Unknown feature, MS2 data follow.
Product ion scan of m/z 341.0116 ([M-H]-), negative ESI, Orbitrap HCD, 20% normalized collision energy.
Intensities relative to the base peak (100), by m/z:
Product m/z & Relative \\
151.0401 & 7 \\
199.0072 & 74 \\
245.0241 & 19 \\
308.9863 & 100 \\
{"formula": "C12H11ClN4O4S", "smiles": "COC(=O)c1ccccc1S(=O)(=O)NNc1ccc(Cl)nn1"}
